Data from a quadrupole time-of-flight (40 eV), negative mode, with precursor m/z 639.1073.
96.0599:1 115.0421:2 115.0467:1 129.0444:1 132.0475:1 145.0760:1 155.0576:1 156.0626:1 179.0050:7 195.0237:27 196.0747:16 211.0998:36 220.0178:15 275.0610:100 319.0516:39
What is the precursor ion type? [2M-H]-. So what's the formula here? C13H12N4O4S. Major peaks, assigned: 275.0610 C12H11N4O2S-. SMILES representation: Cc1cccc(S(=O)(=O)Nc2cc(C(=O)O)n(C)n2)c1C#N.
